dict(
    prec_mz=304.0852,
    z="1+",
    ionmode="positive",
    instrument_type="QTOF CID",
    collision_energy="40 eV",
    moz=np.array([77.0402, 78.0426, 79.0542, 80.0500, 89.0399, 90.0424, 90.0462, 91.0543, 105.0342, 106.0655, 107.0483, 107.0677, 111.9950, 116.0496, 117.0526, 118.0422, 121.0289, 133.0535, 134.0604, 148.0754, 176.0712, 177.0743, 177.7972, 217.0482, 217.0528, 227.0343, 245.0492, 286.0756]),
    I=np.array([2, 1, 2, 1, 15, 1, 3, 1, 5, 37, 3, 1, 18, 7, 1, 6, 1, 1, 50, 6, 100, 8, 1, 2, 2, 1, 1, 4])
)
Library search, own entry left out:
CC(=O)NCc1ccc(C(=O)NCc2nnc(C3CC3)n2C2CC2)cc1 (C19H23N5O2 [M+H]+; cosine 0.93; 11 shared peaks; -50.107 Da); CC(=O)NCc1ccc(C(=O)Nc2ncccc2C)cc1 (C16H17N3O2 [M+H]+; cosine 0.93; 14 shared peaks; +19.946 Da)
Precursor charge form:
[M+H]+
Theoretical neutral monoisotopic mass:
303.0775
What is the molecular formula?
C15H14ClN3O2
Identify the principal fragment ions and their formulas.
176.0712 C10H10NO2+, 148.0754 C9H10NO+, 134.0604 C8H8NO+, 116.0496 C8H6N+, 111.9950 C5H3ClN+, 106.0655 C7H8N+, 105.0342 C7H5O+, 89.0399 C7H5+
Diagnostic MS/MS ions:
105.0342 = benzoyl
Molecular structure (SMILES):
CC(=O)NCc1ccc(C(=O)Nc2ccc(Cl)cn2)cc1
